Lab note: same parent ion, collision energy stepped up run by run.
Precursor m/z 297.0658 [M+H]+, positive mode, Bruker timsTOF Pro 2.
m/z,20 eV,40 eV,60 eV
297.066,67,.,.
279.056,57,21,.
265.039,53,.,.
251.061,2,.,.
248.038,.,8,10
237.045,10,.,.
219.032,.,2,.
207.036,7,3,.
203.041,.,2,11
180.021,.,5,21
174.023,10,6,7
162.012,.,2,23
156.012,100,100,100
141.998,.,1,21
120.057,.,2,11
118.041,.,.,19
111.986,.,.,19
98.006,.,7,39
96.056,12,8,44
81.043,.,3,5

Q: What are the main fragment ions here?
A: 279.056 C11H11N4O3S+; 265.039 C10H9N4O3S+; 203.041 C9H7N4S+; 156.012 C6H6NO2S+; 141.998 C5H4NO2S+; 118.041 C6H4N3+; 111.986 C4H2NOS+; 98.006 C4H4NS+
Q: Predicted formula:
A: C11H12N4O4S
Q: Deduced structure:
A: COCc1nc(C(=O)Nc2ccn(CC(=O)O)n2)cs1
